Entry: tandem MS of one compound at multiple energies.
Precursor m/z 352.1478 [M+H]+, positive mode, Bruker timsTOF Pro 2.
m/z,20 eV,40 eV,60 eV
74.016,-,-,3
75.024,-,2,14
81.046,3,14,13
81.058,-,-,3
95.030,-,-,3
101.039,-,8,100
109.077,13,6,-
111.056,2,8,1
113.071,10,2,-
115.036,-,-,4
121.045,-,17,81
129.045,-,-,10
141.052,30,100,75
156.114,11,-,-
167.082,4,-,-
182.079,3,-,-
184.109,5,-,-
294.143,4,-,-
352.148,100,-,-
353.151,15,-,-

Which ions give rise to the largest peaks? 156.114 C7H14N3O+, 141.052 C8H7F2+, 113.071 C5H9N2O+
Determine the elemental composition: C17H19F2N3O3
Best-matching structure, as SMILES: CCc1noc(COC2CN(C(=O)C(C)c3c(F)cccc3F)C2)n1
